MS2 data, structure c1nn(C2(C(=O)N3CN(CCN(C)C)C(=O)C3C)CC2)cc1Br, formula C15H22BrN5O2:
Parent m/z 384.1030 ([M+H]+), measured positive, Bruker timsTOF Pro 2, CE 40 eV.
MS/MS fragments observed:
72.0809 / 22 (C4H10N+);
101.1076 / 16 (C5H13N2+);
184.9715 / 100 (C6H6BrN2+);
256.0088 / 42 (C9H11BrN3O+);
268.0083 / 28 (C10H11BrN3O+)
Ion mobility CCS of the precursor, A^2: 185.8
